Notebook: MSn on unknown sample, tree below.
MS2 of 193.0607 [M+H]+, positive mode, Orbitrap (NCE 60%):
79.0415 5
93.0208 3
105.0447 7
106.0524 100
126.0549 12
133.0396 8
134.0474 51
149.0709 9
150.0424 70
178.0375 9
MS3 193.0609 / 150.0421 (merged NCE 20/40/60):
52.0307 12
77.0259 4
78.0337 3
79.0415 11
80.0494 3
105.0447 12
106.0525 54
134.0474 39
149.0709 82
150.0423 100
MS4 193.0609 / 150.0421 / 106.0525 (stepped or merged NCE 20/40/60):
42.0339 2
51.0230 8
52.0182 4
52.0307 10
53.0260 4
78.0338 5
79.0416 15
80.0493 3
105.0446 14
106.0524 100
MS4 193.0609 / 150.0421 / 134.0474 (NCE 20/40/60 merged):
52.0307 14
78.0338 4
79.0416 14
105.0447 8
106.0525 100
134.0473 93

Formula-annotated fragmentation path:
C9H9N2O3+, minus C2H3O gives C7H6N2O2+, minus CO2 gives C6H6N2+
C9H9N2O3+, minus C2H3O gives C7H6N2O2+, minus O gives C7H6N2O+
FORMULA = C9H8N2O3
SMILES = c1c(OC)ccn2c(C(=O)O)cnc12
NAME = 7-METHOXYIMIDAZO[1,2-A]PYRIDINE-3-CARBOXYLIC ACID
